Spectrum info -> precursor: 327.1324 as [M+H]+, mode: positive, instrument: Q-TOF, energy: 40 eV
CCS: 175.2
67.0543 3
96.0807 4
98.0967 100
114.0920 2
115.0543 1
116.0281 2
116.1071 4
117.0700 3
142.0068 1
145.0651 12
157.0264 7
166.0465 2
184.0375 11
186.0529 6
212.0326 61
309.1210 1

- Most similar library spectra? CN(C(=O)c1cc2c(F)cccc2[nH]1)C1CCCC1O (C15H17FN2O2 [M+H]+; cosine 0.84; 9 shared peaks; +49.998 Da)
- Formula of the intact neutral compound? C16H17F3N2O2
- Determine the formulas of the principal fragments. 212.0326 C10H5F3NO+; 186.0529 C9H7F3N+; 184.0375 C9H5F3N+; 116.1071 C6H14NO+; 98.0967 C6H12N+; 96.0807 C6H10N+
- Inferred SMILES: CN(C(=O)c1cc2ccc(C(F)(F)F)cc2[nH]1)C1CCCC1O
